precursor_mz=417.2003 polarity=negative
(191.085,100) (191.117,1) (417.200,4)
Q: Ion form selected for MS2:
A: [M-H]-
Q: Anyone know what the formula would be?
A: C18H34N4O3S2
Q: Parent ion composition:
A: C18H33N4O3S2-
Q: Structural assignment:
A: C1CCCC(CNS(C)(=O)=O)N1C(=O)NCC1(N2CCSCC2)CCCC1
Q: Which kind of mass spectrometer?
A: Orbitrap ID-X
Q: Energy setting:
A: NCE 20
